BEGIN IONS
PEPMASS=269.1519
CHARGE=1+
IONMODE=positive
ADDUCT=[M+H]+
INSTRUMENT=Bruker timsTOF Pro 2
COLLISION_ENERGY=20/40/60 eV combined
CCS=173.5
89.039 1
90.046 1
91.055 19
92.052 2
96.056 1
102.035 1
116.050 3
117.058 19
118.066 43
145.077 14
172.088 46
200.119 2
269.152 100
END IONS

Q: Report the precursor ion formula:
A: C14H17N6+
Q: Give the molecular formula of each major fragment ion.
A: 172.088 C10H10N3+, 118.066 C8H8N+, 91.055 C7H7+
Q: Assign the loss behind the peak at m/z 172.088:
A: C4H7N3
Q: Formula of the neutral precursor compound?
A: C14H16N6
Q: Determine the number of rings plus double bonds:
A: 10
Q: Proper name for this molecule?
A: 1-methyl-N-{[3-methyl-4-(1H-1,2,4-triazol-1-yl)phenyl]methyl}-1H-pyrazol-5-amine
Q: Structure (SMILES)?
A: Cc1cc(CNc2ccnn2C)ccc1-n1cncn1
